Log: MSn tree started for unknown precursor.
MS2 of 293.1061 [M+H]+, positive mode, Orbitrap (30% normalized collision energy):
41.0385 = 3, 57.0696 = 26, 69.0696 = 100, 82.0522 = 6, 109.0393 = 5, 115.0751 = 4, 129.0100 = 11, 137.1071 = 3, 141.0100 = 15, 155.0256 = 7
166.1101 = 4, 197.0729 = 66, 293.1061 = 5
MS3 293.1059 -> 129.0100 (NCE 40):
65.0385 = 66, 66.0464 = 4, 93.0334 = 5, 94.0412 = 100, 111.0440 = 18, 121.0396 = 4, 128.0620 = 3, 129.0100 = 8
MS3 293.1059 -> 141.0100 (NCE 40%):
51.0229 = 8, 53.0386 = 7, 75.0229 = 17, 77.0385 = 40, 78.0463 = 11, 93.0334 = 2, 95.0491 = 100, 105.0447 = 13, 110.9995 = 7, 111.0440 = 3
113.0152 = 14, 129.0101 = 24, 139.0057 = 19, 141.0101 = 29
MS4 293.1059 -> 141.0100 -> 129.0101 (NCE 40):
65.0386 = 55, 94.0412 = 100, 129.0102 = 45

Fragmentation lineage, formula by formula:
C15H18ClN2O2+ -(C9H12N2O)-> C6H6ClO+
C15H18ClN2O2+ -(C8H12N2O)-> C7H6ClO+ -(C)-> C6H6ClO+
Q: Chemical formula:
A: C15H17ClN2O2
Q: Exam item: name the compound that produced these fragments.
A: Climbazole
Q: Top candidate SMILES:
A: CC(C)(C)C(=O)C(Oc1ccc(Cl)cc1)n1ccnc1
